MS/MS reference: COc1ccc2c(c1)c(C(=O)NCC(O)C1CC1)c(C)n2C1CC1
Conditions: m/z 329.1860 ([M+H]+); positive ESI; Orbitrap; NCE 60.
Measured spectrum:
large (above 30% of base peak): 172.0394 187.0627 228.1020
medium (5-30%): 157.0886 185.0836 213.0786
small (below 5%): 168.0807 169.0887 184.0757 200.1070
